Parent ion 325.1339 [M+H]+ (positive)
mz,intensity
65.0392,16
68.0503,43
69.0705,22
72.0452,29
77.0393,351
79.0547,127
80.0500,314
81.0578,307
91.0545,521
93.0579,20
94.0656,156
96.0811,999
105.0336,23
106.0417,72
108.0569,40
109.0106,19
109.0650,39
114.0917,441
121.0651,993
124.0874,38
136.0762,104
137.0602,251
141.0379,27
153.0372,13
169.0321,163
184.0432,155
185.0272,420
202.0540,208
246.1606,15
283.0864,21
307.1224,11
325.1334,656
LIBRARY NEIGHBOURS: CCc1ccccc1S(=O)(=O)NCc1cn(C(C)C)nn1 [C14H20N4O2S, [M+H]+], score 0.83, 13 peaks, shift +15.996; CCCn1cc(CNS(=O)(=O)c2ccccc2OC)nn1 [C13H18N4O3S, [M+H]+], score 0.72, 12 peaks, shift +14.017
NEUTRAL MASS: 324.1256
CANDIDATE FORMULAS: C16H21ClF4 (-0.5 ppm), C15H26Cl2O3 (+2.2 ppm), C13H25ClN2O3S (-2.5 ppm), C14H20N4O3S (+3.1 ppm), C11H21F5N2OS (-8.8 ppm); 49 CHNOPSFCl formulas within 10 ppm
FORMULA: C14H20N4O3S
FRAGMENTS: 202.0540 C8H12NO3S+, 185.0272 C8H9O3S+, 184.0432 C8H10NO2S+, 169.0321 C8H9O2S+, 121.0651 C8H9O+, 91.0545 C7H7+, 79.0547 C6H7+, 77.0393 C6H5+
RDBE: 7
SMILES: n1nn(C(C)C)cc1CNS(=O)(=O)c1ccc(OC)cc1C
INSTRUMENT: Bruker timsTOF Pro 2
COLLISION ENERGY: 20/40/60 eV combined
CCS: 177.6
